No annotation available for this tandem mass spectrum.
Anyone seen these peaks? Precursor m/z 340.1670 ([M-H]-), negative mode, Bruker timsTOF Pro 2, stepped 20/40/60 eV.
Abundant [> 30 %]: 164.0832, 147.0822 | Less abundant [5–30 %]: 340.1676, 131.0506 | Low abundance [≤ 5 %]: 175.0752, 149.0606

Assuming [M-H]-, what neutral mass results? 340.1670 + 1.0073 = 341.1743 Da.
Within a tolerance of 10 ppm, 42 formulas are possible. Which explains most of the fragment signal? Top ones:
C19H23N3O3 +1.0 ppm, 100%
C12H23N9OS -1.0 ppm, 100%
C16H24FN3O4 -2.4 ppm, 100%
C15H19N9O +8.9 ppm, 100%
Same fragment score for C19H23N3O3 and C15H19N9O; reported formula C19H23N3O3 (error +1.0 ppm, RDBE 10).
Taking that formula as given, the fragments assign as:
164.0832 C8H10N3O-, loss of C11H12O2
147.0822 C10H11O-, loss of C9H11N3O2
131.0506 C9H7O-, loss of C10H15N3O2
Likely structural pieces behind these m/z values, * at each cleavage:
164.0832 *N1CCc2nn(C)c(=O)cc2C1
147.0822 *C(C)(O)CCc1ccccc1
131.0506 *C(*)(O)CCc1ccccc1
The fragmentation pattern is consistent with Cn1nc2c(cc1=O)CN(C(=O)C(C)(O)CCc1ccccc1)CC2, formula C19H23N3O3.
